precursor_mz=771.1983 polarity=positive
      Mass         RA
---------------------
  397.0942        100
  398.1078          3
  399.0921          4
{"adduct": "[2M+Na]+", "neutral_mass": "374.1049", "formula": "C17H18N4O4S", "instrument": "Bruker timsTOF Pro 2", "collision_energy": "60 eV", "ccs": "269.1"}
